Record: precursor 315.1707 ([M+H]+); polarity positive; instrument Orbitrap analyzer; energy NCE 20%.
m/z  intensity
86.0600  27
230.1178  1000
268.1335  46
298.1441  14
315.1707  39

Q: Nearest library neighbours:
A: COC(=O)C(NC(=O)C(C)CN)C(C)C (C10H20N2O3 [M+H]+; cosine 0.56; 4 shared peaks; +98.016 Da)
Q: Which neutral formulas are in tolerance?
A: C18H22N2O3 (+1.2 ppm), C16H24F2N2S (+1.9 ppm), C13H23ClN6O (+3.9 ppm); 19 CHNOPSFCl formulas within 5 ppm
Q: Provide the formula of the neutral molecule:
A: C18H22N2O3
Q: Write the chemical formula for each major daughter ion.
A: 268.1335 C17H18NO2+; 230.1178 C14H16NO2+
Q: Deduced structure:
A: CCOc1ccc(Oc2ccc(NC(=O)C(C)CN)cc2)cc1
